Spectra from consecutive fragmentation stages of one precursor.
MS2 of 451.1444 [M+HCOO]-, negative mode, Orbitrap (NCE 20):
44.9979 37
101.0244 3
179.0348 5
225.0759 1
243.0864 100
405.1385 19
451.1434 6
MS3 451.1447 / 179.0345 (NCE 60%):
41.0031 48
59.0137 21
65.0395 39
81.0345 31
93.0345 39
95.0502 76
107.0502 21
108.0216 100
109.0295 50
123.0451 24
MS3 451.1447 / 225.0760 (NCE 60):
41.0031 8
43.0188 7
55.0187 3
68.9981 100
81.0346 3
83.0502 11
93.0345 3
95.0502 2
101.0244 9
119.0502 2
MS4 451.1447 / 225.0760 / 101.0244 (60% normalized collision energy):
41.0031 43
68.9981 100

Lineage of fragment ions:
C18H27O13-, minus C9H20O9 gives C9H7O4-
C18H27O13-, minus C7H14O8 gives C11H13O5-, minus C7H8O2 gives C4H5O3-
Give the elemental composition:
C17H26O11
Biosynthesis-based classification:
Terpenoids / Monoterpenoids
What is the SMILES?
COC(=O)C1=COC(OC2OC(CO)C(O)C(O)C2O)C2C1C(O)CC2(C)O
Identify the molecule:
Shanzhiside methyl ester
Literature-reported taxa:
Barleria lupulina, Lamium amplexicaule, Phlomoides rotata, Phlomoides tuberosa, among others
